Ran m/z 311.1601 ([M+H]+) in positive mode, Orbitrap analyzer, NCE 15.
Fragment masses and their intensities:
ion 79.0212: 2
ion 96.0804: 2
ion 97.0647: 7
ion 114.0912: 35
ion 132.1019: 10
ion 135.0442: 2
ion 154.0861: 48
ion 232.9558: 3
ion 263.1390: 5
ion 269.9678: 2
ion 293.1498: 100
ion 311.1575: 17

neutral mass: 310.1529
precursor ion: C15H23N2O5+
fragments: 293.1498 C15H21N2O4+, 154.0861 C8H12NO2+, 132.1019 C6H14NO2+, 114.0912 C6H12NO+, 97.0647 C6H9O+
formula: C15H22N2O5
smiles: COc1ccc(NC(=O)NCC2(O)CCOCC2)c(OC)c1
